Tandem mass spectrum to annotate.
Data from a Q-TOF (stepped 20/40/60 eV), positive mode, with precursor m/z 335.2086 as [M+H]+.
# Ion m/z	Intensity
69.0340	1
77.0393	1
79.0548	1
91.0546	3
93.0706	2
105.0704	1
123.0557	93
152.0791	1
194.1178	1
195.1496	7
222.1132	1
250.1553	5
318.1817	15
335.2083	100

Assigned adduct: [M+H]+. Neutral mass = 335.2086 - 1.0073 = 334.2013 Da.
We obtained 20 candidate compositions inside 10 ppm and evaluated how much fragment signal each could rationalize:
C17H26N4O3 +2.5 ppm, 97%
C11H27N8O2P +5.6 ppm, 87%
C10H23FN10O2 +7.1 ppm, 85%
The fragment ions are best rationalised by C17H26N4O3 (delta +2.5 ppm, RDBE 7).
Identify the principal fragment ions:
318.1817 C17H24N3O3+, loss of ammonia (H3N)
250.1553 C13H20N3O2+, loss of C4H7NO
195.1496 C11H19N2O+, loss of C6H8N2O2
123.0557 C6H7N2O+, loss of C11H20N2O2
Fragment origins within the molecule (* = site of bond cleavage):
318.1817 *C(=O)C1CCOC1CC1CCN(C(=O)c2cc(C)nn2C)CC1
250.1553 *OC(*)CC1CCN(C(=O)c2cc(C)nn2C)CC1
123.0557 *C(=O)c1cc(C)nn1C
Taken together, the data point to (2R,3R)-2-{[1-(1,3-dimethyl-1H-pyrazole-5-carbonyl)piperidin-4-yl]methyl}oxolane-3-carboxamide (C17H26N4O3; Cc1cc(C(=O)N2CCC(CC3OCCC3C(N)=O)CC2)n(C)n1).
